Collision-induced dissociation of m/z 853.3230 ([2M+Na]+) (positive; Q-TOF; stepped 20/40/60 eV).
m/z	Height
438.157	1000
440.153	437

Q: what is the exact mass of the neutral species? 415.1663
From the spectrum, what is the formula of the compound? C22H26ClN3O3
Deduced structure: CN(Cc1ccccc1N1CCOCC1)C(=O)CCNC(=O)c1ccc(Cl)cc1
What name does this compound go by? 3-[(4-chlorophenyl)formamido]-N-methyl-N-{[2-(morpholin-4-yl)phenyl]methyl}propanamide
